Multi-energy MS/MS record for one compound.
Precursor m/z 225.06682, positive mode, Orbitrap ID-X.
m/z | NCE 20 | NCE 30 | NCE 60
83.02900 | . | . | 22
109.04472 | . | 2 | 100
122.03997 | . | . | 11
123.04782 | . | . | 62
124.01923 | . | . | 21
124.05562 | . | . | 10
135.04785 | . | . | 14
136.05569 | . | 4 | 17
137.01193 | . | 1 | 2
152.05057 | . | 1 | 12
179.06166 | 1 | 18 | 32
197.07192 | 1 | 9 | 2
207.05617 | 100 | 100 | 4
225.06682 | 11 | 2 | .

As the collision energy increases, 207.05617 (C10H8FN2O2+) gives way to 109.04472 (C7H6F+) as the dominant ion.
Adduct: [M+H]+
Formula: C10H9FN2O3
Smiles: O=C(O)c1cc(N2CCNC2=O)ccc1F
